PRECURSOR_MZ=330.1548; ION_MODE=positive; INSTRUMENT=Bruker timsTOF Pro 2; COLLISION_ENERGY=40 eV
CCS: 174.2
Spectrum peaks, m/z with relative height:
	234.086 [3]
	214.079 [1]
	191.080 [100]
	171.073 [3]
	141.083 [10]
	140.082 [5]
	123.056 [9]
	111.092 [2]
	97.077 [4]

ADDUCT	[M+H]+
FORMULA	C14H18F3N5O
SMILES	Cc1cnn(C)c1C(=O)NC(c1c(C)nn(C)c1C)C(F)(F)F
NAME	1,4-dimethyl-N-[2,2,2-trifluoro-1-(1,3,5-trimethyl-1H-pyrazol-4-yl)ethyl]-1H-pyrazole-5-carboxamide
